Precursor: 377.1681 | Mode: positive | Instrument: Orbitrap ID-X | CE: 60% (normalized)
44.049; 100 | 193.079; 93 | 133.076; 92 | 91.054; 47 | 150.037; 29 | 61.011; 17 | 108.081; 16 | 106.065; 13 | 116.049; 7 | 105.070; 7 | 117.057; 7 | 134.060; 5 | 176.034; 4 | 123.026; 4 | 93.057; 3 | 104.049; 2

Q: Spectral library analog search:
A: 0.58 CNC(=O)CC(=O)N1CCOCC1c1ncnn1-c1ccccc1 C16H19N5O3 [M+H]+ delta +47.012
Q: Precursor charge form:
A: [M+H]+
Q: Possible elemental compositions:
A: C23H24N2OS (-0.3 ppm), C13H28ClF2N4O2P (+0.5 ppm), C21H29O2PS (-4.7 ppm); 48 CHNOPSFCl formulas within 5 ppm
Q: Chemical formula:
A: C23H24N2OS
Q: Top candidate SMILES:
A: Cc1ccccc1NC(S)=NCCOc1ccccc1Cc1ccccc1
